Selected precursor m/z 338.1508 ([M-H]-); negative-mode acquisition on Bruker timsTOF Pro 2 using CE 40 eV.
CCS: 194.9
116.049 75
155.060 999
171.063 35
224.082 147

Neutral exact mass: 339.1583
Formula: C19H21N3O3
Canonical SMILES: N#CCn1c(C(=O)NC2CC(O)C23CCOCC3)cc2ccccc21
